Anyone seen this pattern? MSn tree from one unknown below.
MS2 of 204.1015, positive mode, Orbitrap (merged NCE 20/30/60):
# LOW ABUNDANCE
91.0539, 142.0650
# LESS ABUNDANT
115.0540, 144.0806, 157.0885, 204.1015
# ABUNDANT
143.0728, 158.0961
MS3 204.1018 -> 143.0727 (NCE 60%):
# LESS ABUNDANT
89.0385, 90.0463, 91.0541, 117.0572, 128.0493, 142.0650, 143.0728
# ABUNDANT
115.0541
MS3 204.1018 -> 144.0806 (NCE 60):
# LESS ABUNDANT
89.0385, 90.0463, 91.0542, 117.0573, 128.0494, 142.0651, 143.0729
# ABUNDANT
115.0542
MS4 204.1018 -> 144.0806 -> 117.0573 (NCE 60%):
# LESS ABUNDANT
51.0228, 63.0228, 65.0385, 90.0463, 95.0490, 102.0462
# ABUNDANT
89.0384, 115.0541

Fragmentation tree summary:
C12H14NO2+ -(C2H5O2)-> C10H9N+
C12H14NO2+ -(C2H4O2)-> C10H10N+ -(C2H3)-> C8H7N+
Identify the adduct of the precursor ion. [M+H]+. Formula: C12H13NO2. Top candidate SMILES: Cc1ccc2[nH]c(C)c(CC(=O)O)c2c1.
